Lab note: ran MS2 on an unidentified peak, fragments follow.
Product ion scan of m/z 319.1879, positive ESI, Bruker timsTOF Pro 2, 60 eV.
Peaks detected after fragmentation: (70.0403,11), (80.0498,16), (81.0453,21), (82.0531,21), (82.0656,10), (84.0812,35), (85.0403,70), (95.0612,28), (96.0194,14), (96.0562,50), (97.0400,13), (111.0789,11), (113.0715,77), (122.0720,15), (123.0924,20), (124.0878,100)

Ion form [M+H]+; neutral M computed as 319.1879 - 1.0073 = 318.1806.
24 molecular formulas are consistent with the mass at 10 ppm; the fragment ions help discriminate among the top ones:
C15H22N6O2 +0.6 ppm, 100%
C12H23FN6O3 -3.0 ppm, 100%
C13H27N4O3P -4.6 ppm, 100%
C12H26N6O2S -10.0 ppm, 100%
Candidate C15H22N6O2 preferred (+0.6 ppm, RDBE 8); candidates such as C12H23FN6O3 achieve the same coverage only with more heteroatom kinds.
Sub-formulas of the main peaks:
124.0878 C6H10N3+, loss of C9H13N3O2
113.0715 C5H9N2O+, loss of C10H14N4O
96.0562 C4H6N3+, loss of C11H17N3O2
85.0403 C3H5N2O+, loss of C12H18N4O
84.0812 C5H10N+, loss of C10H13N5O2
Assign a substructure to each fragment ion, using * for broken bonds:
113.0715 *Oc1cnn(CC)c1
96.0562 *c1cnnn1CC
85.0403 *Oc1cnn(*)c1
84.0812 *NC1CCCC1*
The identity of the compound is CCn1cc(OC2CCCC2NC(=O)c2cnnn2CC)cn1, formula C15H22N6O2.
